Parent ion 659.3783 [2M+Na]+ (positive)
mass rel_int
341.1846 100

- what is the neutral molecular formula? C18H26N2O3
- Instrument: Bruker timsTOF Pro 2
- Which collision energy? stepped 20/40/60 eV
- Collision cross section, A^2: 261.4
